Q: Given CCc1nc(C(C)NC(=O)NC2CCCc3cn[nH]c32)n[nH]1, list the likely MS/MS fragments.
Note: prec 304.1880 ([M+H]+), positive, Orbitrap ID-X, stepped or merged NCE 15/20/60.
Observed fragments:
strong (>30%): 121.076 [C7H9N2+] 124.087 [C6H10N3+] 138.102 [C7H12N3+] 141.113 [C6H13N4+]
medium (5-30%): 94.065 [C6H8N+] 98.071 [C4H8N3+] 184.119 [C7H14N5O+] 304.189 [C14H22N7O+]
